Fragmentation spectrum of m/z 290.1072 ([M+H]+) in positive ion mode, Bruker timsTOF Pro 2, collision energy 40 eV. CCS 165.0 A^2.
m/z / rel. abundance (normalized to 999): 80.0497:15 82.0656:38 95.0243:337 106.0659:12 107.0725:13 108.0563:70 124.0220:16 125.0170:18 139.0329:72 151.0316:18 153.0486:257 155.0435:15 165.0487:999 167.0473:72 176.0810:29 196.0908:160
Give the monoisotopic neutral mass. 289.0997. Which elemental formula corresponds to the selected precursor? C13H16N5OS+. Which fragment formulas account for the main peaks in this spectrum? 196.0908 C9H14N3S+; 165.0487 C8H9N2S+; 153.0486 C7H9N2S+; 139.0329 C6H7N2S+; 95.0243 C4H3N2O+. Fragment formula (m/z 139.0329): C6H7N2S+. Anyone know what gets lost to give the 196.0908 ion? C4H2N2O. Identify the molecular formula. C13H15N5OS. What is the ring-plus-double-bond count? 9. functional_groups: amide; imidazole; pyrazole; thiazole. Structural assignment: Cc1cn2c(CN(C)C(=O)c3cc[nH]n3)c(C)nc2s1.
